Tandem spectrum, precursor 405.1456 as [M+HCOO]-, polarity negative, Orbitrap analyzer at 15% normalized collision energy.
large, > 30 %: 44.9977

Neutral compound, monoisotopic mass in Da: 360.1485
Parent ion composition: C20H22FN2O6-
Fragment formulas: 44.9977 CHO2-
Annotation, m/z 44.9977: CHO2-
Neutral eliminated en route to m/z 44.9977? C19H21FN2O4
What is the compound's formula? C19H21FN2O4
Structure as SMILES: CC1CCc2c(N3CCC(O)CC3)c(F)cc3c(=O)c(C(=O)O)cn1c23
Which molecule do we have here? nadifloxacin
